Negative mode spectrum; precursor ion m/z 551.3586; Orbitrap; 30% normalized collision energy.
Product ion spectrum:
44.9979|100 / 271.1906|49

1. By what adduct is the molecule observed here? [M+HCOO]-
2. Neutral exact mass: 506.3607
3. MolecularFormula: C30H50O6
4. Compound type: Prenol lipids / Triterpenoids
5. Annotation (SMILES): CC1CC(C(O)C(C)(C)O)OC2CC3(C)C4(C)CCC5C(C)(C)C(=O)CCC5(C)C4CCC3(O)C12O
